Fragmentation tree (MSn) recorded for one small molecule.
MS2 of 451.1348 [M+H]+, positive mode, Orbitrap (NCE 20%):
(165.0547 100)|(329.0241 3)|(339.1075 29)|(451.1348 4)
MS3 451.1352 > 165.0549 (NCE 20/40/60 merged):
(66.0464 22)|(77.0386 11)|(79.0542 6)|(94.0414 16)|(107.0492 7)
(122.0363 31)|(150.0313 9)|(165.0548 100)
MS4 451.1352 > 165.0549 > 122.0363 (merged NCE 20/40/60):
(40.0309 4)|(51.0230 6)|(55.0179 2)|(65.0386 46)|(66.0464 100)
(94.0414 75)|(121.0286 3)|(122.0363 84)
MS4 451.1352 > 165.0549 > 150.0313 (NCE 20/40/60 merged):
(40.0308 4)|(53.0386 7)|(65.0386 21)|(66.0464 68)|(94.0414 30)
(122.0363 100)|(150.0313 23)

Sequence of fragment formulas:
C20H23N2O10+ -(C11H14N2O7)-> C9H9O3+ -(C2H3O)-> C7H6O2+
C20H23N2O10+ -(C11H14N2O7)-> C9H9O3+ -(CH3)-> C8H6O3+
Predicted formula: C20H22N2O10
What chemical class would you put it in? Pyrimidine nucleosides
NP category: Carbohydrates / Nucleosides
Canonical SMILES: COc1cc(O)cc(C)c1C(=O)OC1C(CO)OC(n2ccc(=O)[nH]c2=O)C1OC(C)=O
Exam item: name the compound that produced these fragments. kipukasin B
Organism(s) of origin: Aspergillus versicolor
